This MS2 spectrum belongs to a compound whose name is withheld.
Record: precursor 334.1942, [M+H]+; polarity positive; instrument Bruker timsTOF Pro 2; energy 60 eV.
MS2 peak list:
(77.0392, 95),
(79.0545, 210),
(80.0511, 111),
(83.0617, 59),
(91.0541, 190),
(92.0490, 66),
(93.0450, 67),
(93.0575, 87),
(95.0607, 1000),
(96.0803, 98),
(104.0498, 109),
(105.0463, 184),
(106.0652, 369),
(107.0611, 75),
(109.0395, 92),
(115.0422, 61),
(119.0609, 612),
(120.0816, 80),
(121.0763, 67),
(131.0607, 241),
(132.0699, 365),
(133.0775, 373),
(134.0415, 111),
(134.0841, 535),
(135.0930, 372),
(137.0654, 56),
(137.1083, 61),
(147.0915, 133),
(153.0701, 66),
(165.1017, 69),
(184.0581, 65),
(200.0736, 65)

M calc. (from [M+H]+): 334.1942 - 1.0073 = 333.1869 Da
Of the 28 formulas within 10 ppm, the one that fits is C18H24FN3O2 (+5.0 ppm, RDBE 8).
Top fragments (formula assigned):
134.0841 C8H10N2+, loss of C10H15FNO2
131.0607 C8H7N2+, loss of C10H18FNO2
119.0609 C7H7N2+, loss of C11H18FNO2
106.0652 C7H8N+, loss of C11H17FN2O2
95.0607 C5H7N2+, loss of C13H18FNO2
Fragment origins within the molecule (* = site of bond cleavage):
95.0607 *C(*)c1cnn(C)c1
Annotation: COc1ccc(CCNCC2CCOC2c2cnn(C)c2)cc1F, C18H24FN3O2
